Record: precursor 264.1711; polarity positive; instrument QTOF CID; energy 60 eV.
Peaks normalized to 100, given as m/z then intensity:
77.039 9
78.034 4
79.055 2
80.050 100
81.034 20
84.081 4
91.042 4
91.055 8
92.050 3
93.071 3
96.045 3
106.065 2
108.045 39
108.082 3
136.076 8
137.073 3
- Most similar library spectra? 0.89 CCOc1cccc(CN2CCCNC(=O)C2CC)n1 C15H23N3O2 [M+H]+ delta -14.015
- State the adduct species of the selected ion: [M+H]+
- Monoisotopic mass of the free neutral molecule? 263.1634
- Candidate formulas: C7H21N9S (-0.9 ppm), C14H21N3O2 (+1.7 ppm), C13H26ClNO2 (-5.3 ppm); 7 CHNOPSFCl formulas within 10 ppm
- Elemental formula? C14H21N3O2
- Major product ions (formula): 108.045 C6H6NO+, 81.034 C5H5O+, 80.050 C5H6N+
- 2D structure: CCOc1cccc(CN2CCCNC(=O)C2C)n1
